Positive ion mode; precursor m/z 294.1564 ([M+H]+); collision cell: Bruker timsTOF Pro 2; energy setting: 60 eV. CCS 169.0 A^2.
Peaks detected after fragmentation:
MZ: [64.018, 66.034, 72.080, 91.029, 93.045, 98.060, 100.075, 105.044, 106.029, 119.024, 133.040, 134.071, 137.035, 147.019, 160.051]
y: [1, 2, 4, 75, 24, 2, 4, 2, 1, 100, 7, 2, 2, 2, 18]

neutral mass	293.1488
precursor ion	C13H20N5O3+
fragments	160.051 C8H6N3O+, 133.040 C7H5N2O+, 119.024 C6H3N2O+, 93.045 C5H5N2+, 91.029 C5H3N2+
formula	C13H19N5O3
rdbe	7
groups	amide, urea, pyridine
smiles	n1c(NC(=O)NCC(C)(C)C(N)=O)cccc1C(=O)NC
